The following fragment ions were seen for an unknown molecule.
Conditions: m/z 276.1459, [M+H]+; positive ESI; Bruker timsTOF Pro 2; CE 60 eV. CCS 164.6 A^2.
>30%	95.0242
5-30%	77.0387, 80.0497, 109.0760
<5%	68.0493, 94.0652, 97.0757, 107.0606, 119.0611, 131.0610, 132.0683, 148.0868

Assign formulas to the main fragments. 132.0683 C8H8N2+; 131.0610 C8H7N2+; 119.0611 C7H7N2+; 109.0760 C6H9N2+; 97.0757 C5H9N2+; 95.0242 C4H3N2O+; 94.0652 C6H8N+; 80.0497 C5H6N+
Which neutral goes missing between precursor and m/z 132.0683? C5H10N3O2
Chemical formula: C13H17N5O2
Count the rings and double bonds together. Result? 8
Canonical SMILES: Cc1nn(C)cc1C1OCCC1NC(=O)c1cc[nH]n1
